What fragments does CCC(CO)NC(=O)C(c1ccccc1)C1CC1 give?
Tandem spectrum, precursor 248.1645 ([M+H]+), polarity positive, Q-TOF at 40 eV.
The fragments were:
• {131.086, 66}
• {129.070, 13}
• {128.062, 2}
• {116.062, 18}
• {115.054, 7}
• {106.066, 3}
• {103.054, 2}
• {91.054, 100}
CCS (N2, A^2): 157.5
